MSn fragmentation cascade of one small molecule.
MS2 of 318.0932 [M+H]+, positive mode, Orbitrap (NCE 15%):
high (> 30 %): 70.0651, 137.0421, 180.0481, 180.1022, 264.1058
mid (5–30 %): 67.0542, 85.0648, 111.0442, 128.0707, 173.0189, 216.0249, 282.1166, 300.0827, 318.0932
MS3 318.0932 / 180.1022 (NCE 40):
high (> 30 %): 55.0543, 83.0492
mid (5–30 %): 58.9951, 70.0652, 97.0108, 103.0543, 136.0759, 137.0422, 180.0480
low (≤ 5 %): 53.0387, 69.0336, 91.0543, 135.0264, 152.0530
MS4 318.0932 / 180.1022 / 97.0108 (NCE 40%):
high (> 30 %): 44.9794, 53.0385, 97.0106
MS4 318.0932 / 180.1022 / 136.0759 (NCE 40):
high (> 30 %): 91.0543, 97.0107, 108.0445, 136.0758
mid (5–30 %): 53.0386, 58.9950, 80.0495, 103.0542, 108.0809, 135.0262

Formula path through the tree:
C14H21ClNO3S+, minus C4H7ClOS gives C10H14NO2+, minus C2H4O gives C8H10NO+
FORMULA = C14H20ClNO3S
SMILES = C(=O)(NCCCCc1ccc(Cl)s1)C(O)C1(O)CCC1
